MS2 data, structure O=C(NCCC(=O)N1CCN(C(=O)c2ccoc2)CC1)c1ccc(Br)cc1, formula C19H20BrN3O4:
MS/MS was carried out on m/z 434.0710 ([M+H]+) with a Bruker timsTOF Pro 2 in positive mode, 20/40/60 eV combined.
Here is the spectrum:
strong (>30%): 182.945 [C7H4BrO+] 181.098 [C9H13N2O2+] 95.013 [C5H3O2+] 253.982 [C10H9BrNO2+]
medium (5-30%): 434.071 [C19H21BrN3O4+] 235.108 [C12H15N2O3+] 154.949 [C6H4Br+] 211.971 [C8H7BrNO+] 138.055 [C7H8NO2+] 141.103 [C7H13N2O+] 164.071 [C9H10NO2+]
weak (<5%): 199.971 [C7H7BrNO+]
Collision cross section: 194.5
